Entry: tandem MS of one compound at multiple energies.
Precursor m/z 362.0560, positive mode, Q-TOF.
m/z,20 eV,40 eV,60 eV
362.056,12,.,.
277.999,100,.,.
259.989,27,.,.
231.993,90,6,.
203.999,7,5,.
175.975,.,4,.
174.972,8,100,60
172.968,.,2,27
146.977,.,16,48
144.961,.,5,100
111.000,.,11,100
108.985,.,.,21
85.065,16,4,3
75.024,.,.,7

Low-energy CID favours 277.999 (C10H10Cl2NO4+), whereas high-energy CID favours 111.000 (C6H4Cl+).
Question: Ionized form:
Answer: [M+H]+
Question: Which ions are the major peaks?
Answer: 277.999 C10H10Cl2NO4+; 259.989 C10H8Cl2NO3+; 231.993 C9H8Cl2NO2+; 174.972 C7H5Cl2O+; 146.977 C6H5Cl2+; 144.961 C6H3Cl2+; 111.000 C6H4Cl+; 108.985 C6H2Cl+
Question: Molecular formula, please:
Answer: C15H17Cl2NO5
Question: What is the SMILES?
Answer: C1COCCC1N(CC(=O)O)C(=O)COc1ccc(Cl)cc1Cl
